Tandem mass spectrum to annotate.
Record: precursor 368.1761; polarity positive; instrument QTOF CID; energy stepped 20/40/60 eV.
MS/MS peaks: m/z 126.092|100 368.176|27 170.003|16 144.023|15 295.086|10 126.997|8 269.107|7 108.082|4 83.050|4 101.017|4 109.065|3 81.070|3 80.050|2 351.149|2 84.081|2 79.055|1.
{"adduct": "[M+H]+", "fragments": "295.086 C12H15N4O3S+, 170.003 C5H4N3O2S+, 144.023 C4H6N3OS+, 126.997 C4H3N2OS+, 126.092 C7H12NO+", "formula": "C16H25N5O3S", "smiles": "CC(C)CNC(=O)N1CCCC(CC(=O)Nc2ncc(C(N)=O)s2)C1"}
